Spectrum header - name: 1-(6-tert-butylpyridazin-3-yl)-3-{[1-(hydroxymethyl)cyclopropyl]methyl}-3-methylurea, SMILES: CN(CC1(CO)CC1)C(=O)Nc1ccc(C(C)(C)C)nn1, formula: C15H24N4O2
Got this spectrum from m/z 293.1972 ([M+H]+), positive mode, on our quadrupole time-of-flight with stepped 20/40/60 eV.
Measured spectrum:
strong (>30%): 116.108 [C6H14NO+] 178.098 [C9H12N3O+]
medium (5-30%): 98.097 [C6H12N+] 152.119 [C8H14N3+] 163.075 293.198 [C15H25N4O2+]
weak (<5%): 137.095 148.051 [C7H6N3O+] 162.067 [C8H8N3O+]
CCS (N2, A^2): 174.2
